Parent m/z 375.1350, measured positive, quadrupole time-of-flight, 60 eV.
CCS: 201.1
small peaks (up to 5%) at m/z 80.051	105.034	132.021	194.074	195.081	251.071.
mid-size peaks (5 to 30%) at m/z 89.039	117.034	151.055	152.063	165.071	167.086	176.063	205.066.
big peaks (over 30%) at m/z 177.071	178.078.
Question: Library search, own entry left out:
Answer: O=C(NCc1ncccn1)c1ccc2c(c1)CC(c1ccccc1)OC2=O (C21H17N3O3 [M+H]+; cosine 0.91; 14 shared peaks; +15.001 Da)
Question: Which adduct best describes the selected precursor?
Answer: [M+H]+
Question: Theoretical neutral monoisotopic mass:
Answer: 374.1267
Question: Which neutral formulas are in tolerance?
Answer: C12H27N2O7PS (+0.2 ppm), C20H23FN2S2 (-2.5 ppm), C22H18N2O4 (+2.9 ppm), C16H27N2O2PS2 (+6.9 ppm), C27H18O2 (-7.9 ppm); 117 CHNOPSFCl formulas within 10 ppm
Question: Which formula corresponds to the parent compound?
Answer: C22H18N2O4
Question: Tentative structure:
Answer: O=C(NCc1cccc(=O)[nH]1)c1ccc2c(c1)CC(c1ccccc1)OC2=O
